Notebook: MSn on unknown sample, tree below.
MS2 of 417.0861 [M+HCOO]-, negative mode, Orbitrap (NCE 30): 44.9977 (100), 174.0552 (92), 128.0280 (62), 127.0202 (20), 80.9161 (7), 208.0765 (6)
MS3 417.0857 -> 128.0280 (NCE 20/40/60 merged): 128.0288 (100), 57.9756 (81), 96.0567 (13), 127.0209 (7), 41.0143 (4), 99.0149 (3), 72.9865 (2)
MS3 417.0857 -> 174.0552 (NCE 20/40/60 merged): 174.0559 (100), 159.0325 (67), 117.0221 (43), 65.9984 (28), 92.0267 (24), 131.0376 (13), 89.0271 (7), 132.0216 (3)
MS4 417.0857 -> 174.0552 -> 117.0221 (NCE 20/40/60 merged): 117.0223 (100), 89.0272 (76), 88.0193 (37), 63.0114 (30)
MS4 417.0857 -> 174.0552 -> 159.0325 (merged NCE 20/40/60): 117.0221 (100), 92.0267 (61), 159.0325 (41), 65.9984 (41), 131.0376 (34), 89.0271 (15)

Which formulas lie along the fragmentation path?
C20H18ClN2O6- -(C14H11NO6)-> C6H7ClN-
C20H18ClN2O6- -(C10H10ClNO4)-> C10H8NO2- -(C3H5O)-> C7H3NO-
C20H18ClN2O6- -(C10H10ClNO4)-> C10H8NO2- -(CH3)-> C9H5NO2-
Formula	C19H17ClN2O4
Smiles	COc1cccc(-c2cc(CNC(=O)c3cc(Cl)ccc3OC)no2)c1
